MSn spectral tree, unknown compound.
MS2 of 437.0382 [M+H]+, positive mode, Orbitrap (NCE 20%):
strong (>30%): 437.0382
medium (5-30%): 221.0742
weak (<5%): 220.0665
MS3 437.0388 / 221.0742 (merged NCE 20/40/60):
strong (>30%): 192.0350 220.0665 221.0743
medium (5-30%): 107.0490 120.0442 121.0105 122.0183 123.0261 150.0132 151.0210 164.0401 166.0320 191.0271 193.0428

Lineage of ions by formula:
C19H18ClN2O4S2+, minus C8H5ClO3S gives C11H13N2OS+
{"formula": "C19H17ClN2O4S2", "smiles": "CCOc1ccc(-c2csc(NC(=O)CS(=O)(=O)c3ccc(Cl)cc3)n2)cc1"}
